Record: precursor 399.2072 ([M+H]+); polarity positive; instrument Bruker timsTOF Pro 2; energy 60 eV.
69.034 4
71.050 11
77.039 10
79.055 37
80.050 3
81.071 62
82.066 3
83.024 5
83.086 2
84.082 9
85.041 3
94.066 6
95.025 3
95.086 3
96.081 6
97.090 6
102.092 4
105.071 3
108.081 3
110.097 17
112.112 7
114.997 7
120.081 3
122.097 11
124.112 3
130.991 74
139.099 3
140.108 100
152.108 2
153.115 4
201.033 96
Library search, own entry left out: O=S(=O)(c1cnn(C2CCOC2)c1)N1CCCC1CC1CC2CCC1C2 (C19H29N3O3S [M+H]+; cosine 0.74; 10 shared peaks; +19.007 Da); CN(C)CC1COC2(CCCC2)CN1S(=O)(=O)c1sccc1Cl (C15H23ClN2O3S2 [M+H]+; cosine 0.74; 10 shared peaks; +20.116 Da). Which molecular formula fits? C18H30N4O4S. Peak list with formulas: 140.108 C8H14NO+, 130.991 C3H3N2O2S+, 81.071 C6H9+. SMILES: CN(C)CC1COC2(CCCC2)CN1S(=O)(=O)c1cnn(C2CCOC2)c1. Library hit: dimethyl[(9-{[1-(oxolan-3-yl)-1H-pyrazol-4-yl]sulfonyl}-6-oxa-9-azaspiro[4.5]decan-8-yl)methyl]amine.
